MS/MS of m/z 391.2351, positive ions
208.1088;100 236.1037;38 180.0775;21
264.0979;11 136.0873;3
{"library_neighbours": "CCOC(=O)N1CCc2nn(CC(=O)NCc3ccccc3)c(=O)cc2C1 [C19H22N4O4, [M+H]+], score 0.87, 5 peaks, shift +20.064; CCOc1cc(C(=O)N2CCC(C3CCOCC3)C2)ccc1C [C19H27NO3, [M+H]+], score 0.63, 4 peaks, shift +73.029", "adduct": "[M+H]+", "candidate_formulas": "C13H30N10O2S (+1.1 ppm), C20H30N4O4 (+2.9 ppm), C10H28F2N10O4 (+3.9 ppm), C11H29F3N10S (+7.4 ppm), C18H29F3N4O2 (+9.1 ppm); 49 CHNOPSFCl formulas within 10 ppm", "formula": "C20H30N4O4", "fragments": "236.1037 C11H14N3O3+; 208.1088 C10H14N3O2+; 180.0775 C8H10N3O2+", "smiles": "CCOC(=O)N1CCc2nn(CC(=O)NC3CCCCCCC3)c(=O)cc2C1", "name": "ethyl 2-[(cyclooctylcarbamoyl)methyl]-3-oxo-2H,3H,5H,6H,7H,8H-pyrido[4,3-c]pyridazine-6-carboxylate", "instrument": "Bruker timsTOF Pro 2", "collision_energy": "40 eV", "ccs": "207.7"}
